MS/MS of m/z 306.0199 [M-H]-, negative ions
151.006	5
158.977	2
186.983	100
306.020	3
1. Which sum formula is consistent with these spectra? C14H11Cl2N3O
2. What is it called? 2,3-dichlorobenzaldehyde N-phenylsemicarbazone
3. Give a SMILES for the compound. O=C(NN=Cc1cccc(Cl)c1Cl)Nc1ccccc1
4. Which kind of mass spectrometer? Orbitrap ID-X
5. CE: NCE 20
